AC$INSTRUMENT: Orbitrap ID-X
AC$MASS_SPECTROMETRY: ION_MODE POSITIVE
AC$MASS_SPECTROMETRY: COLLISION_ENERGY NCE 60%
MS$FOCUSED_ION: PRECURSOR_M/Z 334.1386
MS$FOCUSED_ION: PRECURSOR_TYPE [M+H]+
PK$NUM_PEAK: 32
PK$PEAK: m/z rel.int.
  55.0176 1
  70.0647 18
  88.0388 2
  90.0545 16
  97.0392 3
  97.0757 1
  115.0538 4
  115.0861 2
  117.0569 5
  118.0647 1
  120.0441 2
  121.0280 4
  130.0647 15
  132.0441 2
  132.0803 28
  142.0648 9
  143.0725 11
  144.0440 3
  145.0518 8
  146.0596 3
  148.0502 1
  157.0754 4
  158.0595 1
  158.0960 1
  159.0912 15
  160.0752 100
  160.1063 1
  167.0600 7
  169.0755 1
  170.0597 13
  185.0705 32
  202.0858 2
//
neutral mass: 333.1325
precursor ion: C16H20N3O5+
fragments: 185.0705 C11H9N2O+, 160.0752 C10H10NO+, 132.0803 C9H10N+
diagnostic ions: 159.0912 = tryptophan immonium, 130.0647 = indolylmethyl (quinolinium)
formula: C16H19N3O5
rdbe: 9
class: Organic acids and derivatives > Carboxylic acids and derivatives
groups: ester; methoxy; urea; benzene ring; indole
smiles: COC(=O)CNC(=O)NC(Cc1c[nH]c2ccccc12)C(=O)OC
